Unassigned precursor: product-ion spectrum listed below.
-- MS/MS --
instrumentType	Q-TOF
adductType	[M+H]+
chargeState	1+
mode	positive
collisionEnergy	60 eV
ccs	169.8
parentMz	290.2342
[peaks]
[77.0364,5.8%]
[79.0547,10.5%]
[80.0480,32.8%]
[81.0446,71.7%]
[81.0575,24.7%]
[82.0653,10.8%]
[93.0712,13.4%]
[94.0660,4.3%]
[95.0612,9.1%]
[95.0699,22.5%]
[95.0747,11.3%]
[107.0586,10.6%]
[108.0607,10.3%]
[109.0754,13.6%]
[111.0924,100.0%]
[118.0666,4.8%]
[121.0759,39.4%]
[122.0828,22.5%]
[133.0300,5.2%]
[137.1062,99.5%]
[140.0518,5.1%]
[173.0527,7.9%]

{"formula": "C16H27N5", "groups": "secondary amine, pyrazole", "smiles": "Cc1nn(C)c(C)c1C(C)NCc1cnn(C(C)(C)C)c1", "name": "[(1-tert-butyl-1H-pyrazol-4-yl)methyl][1-(1,3,5-trimethyl-1H-pyrazol-4-yl)ethyl]amine"}
